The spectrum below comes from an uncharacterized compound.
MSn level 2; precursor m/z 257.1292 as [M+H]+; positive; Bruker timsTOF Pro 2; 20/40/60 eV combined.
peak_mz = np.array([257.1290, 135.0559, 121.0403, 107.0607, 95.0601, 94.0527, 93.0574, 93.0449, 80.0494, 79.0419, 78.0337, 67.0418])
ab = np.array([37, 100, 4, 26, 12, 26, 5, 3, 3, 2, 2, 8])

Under [M+H]+, neutral M equals 257.1292 - 1.0073 = 256.1219 Da.
Formula: C15H16N2O2, +2.9 ppm, RDBE 9 (one of 18 candidates at 10 ppm).
Can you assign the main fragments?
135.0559 C7H7N2O+, loss of C8H10O
121.0403 C6H5N2O+, loss of C9H12O
107.0607 C6H7N2+, loss of C9H10O2
95.0601 C5H7N2+, loss of C10H10O2
94.0527 C5H6N2+, loss of C10H11O2
80.0494 C5H6N+, loss of C10H11NO2
Candidate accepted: Cc1ccc(OCC(=O)Nc2cccnc2)c(C)c1, C15H16N2O2.
